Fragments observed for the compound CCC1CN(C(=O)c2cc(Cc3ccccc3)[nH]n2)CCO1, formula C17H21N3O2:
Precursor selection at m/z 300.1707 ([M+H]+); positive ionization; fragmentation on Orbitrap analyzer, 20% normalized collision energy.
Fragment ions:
98.0964 28 C6H12N+
116.1070 16 C6H14NO+
185.0715 5 C11H9N2O+
203.0816 71 C11H11N2O2+
228.1134 41 C13H14N3O+
229.0974 9 C13H13N2O2+
229.1337 3
246.1239 7 C13H16N3O2+
300.1709 100 C17H22N3O2+
